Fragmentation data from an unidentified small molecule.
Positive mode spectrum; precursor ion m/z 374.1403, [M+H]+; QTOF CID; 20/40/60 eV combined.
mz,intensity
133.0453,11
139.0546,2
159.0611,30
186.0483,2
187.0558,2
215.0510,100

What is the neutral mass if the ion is [M+H]+? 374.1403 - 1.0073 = 373.1330 Da.
Taking C20H20FNO5 from the 93 candidates at 10 ppm (+1.3 ppm error, RDBE 11).
Taking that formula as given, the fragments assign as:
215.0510 C13H8FO2+, loss of C7H13NO3
159.0611 C11H8F+, loss of C9H13NO5
Identified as c1cc(Oc2cccc(F)c2)ccc1C(=O)N(CC(=O)O)C1CCOCC1 (molecular formula C20H20FNO5).
